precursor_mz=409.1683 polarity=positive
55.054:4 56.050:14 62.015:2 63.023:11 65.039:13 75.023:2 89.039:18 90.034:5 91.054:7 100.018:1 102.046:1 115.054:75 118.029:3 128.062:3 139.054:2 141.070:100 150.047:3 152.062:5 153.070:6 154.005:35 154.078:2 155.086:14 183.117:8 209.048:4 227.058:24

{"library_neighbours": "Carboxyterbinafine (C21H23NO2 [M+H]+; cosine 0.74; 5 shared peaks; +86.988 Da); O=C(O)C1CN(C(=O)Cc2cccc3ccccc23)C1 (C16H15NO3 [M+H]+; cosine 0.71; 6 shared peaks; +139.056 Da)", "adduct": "[M+H]+", "neutral_mass": "408.1605", "candidate_formulas": "C24H25ClN2O2 (+1.4 ppm), C11H26F2N6O6S (+1.9 ppm), C22H21FN4O3 (+3.1 ppm); 75 CHNOPSFCl formulas within 5 ppm", "formula": "C24H25ClN2O2", "diagnostic_ions": "91.054 = benzyl/tropylium", "class": "Benzenoids > Naphthalenes", "smiles": "c1cc2ccccc2cc1CC(C)(C)NCC(O)COc1cccc(Cl)c1C#N", "instrument": "Orbitrap ID-X, MSn scans merged into one pseudo-MS2", "collision_energy": "NCE 20/30/40/60 merged"}
